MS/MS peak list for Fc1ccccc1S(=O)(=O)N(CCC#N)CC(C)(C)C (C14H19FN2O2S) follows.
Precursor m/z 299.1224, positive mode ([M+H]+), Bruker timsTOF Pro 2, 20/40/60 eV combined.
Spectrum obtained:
Major (> 30 %): 71.086 [C5H11+]; 95.030 [C6H4F+]; 158.991 [C6H4FO2S+]; 188.019 [C7H7FNO2S+]
Moderate (5–30 %): 75.024; 229.040; 229.045 [C9H10FN2O2S+]
